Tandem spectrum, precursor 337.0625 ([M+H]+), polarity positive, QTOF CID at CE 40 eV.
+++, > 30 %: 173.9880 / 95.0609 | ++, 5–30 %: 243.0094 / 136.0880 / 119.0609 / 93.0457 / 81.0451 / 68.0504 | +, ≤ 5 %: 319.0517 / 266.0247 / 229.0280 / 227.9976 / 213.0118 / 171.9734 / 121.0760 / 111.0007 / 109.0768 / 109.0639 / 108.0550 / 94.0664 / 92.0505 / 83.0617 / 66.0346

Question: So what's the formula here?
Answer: C15H14Cl2N4O
Question: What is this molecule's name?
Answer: 1-(2,4-dichlorophenyl)-3-{[(pyrimidin-5-yl)methyl]amino}pyrrolidin-2-one
Question: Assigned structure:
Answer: O=C1C(NCc2cncnc2)CCN1c1ccc(Cl)cc1Cl
